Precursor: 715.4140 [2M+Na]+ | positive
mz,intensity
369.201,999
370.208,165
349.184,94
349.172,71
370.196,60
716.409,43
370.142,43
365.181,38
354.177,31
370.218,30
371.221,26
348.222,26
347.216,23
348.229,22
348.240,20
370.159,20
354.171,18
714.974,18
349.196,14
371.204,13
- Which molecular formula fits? C17H26N6O2
- Degrees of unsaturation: 8
- Instrument: Bruker timsTOF Pro 2
- Which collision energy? 20 eV
- CCS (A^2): 262.8
